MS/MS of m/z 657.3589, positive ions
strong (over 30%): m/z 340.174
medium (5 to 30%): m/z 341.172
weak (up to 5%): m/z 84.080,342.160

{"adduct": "[2M+Na]+", "formula": "C16H23N5O2", "smiles": "CCc1nc(C2CCCN(C(=O)c3c[nH]c(C(C)C)n3)C2)no1", "instrument": "Bruker timsTOF Pro 2", "collision_energy": "20/40/60 eV combined", "ccs": "262.7"}
